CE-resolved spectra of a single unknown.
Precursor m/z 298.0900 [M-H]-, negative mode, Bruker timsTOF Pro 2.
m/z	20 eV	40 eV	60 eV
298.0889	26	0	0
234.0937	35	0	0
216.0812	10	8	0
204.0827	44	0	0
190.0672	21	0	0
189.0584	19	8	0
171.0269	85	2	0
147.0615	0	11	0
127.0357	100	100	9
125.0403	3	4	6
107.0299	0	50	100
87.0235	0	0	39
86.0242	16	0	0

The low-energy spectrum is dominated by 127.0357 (C7H5F2-), the high-energy spectrum by 107.0299 (C7H4F-).
fragments: 234.0937 C13H13FNO2-, 204.0827 C12H11FNO-, 190.0672 C11H9FNO-, 127.0357 C7H5F2-, 107.0299 C7H4F-, 87.0235 C7H3-, 86.0242 C3H4NO2-
formula: C14H15F2NO4
smiles: Cc1cc(F)c(C(=O)N2CCOC(CC(=O)O)C2)cc1F
name: 2-[4-(2,5-difluoro-4-methylbenzoyl)morpholin-2-yl]acetic acid
